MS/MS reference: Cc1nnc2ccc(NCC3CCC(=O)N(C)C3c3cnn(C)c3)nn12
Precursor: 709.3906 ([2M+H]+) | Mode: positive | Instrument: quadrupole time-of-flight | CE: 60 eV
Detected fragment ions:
	150.078; 75
	162.079; 686
	164.094; 54
	194.130; 235
	206.130; 76
	355.199; 999
CCS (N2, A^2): 275.2
